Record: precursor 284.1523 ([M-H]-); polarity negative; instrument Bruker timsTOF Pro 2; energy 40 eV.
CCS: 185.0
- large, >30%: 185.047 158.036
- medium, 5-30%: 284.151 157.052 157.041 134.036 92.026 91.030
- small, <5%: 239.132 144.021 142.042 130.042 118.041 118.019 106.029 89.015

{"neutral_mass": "285.1590", "formula": "C15H19N5O", "rdbe": "9", "groups": "urea, pyridine, piperidine, pyrazole", "smiles": "CC1CCCN(C(=O)Nc2ccc(-n3cccn3)nc2)C1"}
